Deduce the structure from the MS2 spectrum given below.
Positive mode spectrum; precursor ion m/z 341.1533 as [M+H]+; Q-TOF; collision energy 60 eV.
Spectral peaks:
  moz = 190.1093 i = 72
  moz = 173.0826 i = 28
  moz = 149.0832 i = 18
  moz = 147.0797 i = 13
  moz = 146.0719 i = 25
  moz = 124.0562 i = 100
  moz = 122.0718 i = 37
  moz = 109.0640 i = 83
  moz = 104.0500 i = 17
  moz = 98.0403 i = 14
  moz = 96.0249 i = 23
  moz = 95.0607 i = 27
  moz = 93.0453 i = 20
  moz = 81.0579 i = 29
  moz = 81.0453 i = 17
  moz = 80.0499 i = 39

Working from [M+H]+: M = 341.1533 - 1.0073 = 340.1460 Da.
Filtering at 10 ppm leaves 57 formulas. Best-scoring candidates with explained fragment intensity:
C14H18F2N6O2 +0.3 ppm, 100%
C15H22FN4O2P -1.2 ppm, 100%
C16H22ClFN4O -1.7 ppm, 100%
C17H17FN6O +3.6 ppm, 100%
C14H21FN6OS -6.3 ppm, 100%
The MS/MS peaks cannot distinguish C17H17FN6O from C14H18F2N6O2. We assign C17H17FN6O (+3.6 ppm error, RDBE 12).
The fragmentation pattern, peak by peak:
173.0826 C9H9N4+, loss of C8H9FN2O
124.0562 C7H7FN+, loss of C10H11N5O
122.0718 C6H8N3+, loss of C11H10FN3O
104.0500 C7H6N+, loss of C10H12FN5O
96.0249 C5H3FN+, loss of C12H15N5O
95.0607 C5H7N2+, loss of C12H11FN4O
93.0453 C5H5N2+, loss of C12H13FN4O
81.0453 C4H5N2+, loss of C13H13FN4O
80.0499 C5H6N+, loss of C12H12FN5O
Putative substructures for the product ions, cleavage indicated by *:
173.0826 *c1cc(C)nn1-c1ccc(C)nn1
124.0562 *CCc1cncc(F)c1
104.0500 *CCc1cncc(*)c1
96.0249 *c1cncc(F)c1
Structure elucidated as Cc1ccc(-n2nc(C)cc2NC(=O)CCc2cncc(F)c2)nn1; its formula is C17H17FN6O.
